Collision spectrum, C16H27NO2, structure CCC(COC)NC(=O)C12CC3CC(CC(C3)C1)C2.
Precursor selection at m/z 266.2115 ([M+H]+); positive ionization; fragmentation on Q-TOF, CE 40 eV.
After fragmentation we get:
Big peaks (over 30%)	135.1174 [C10H15+]
Mid-size peaks (5 to 30%)	93.0702 [C7H9+] 234.1864 [C15H24NO+]
Small peaks (up to 5%)	79.0548 [C6H7+] 107.0861 [C8H11+]
Ion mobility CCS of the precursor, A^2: 163.7
